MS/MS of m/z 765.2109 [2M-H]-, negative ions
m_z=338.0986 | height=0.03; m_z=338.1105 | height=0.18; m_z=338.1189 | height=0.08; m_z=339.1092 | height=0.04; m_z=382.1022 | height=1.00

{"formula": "C17H16F3N3O4", "instrument": "Bruker timsTOF Pro 2", "collision_energy": "20 eV", "ccs": "228.5"}
